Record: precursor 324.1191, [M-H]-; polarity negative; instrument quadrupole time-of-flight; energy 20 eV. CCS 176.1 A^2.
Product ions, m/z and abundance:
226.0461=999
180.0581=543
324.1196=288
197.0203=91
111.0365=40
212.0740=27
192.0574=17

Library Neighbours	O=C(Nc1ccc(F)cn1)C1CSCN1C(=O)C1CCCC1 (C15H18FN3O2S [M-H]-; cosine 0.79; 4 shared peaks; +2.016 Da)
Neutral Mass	325.1260
Candidate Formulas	C15H20FN3O2S (+1.1 ppm), C10H21ClFN7S (+3.7 ppm), C15H23N3OS2 (-5.8 ppm), C15H17F2N3O3 (+7.9 ppm), C12H24NO7P (-8.2 ppm); 45 CHNOPSFCl formulas within 10 ppm
Formula	C15H20FN3O2S
Fragments	226.0461 C9H9FN3OS-; 197.0203 C8H6FN2OS-; 180.0581 C8H7FN3O-
Smiles	CC(C)(C)CC(=O)N1CSCC1C(=O)Nc1ccc(F)cn1
